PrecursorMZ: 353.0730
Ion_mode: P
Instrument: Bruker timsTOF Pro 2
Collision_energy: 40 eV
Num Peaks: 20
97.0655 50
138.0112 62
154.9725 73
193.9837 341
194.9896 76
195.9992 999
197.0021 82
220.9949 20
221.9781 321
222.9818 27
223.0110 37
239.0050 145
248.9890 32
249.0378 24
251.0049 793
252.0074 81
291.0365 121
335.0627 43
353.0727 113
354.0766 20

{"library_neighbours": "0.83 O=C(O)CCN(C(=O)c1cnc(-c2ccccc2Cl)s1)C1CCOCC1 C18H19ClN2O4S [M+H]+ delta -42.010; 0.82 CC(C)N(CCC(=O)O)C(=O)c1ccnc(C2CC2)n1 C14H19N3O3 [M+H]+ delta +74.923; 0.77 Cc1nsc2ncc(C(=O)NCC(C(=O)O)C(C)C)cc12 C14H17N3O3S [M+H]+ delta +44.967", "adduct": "[M+H]+", "candidate_formulas": "C16H17ClN2O3S (+2.5 ppm), C14H19ClFO5P (+4.1 ppm), C11H17FN4O4S2 (-5.1 ppm), C17H7F3N6 (-7.7 ppm), C20H8F4N2 (+9.6 ppm); 139 CHNOPSFCl formulas within 10 ppm", "formula": "C16H17ClN2O3S", "fragments": "251.0049 C11H8ClN2OS+, 195.9992 C9H7ClNS+, 193.9837 C9H5ClNS+", "smiles": "CC1OCCC1(O)CNC(=O)c1cnc(-c2ccccc2Cl)s1"}
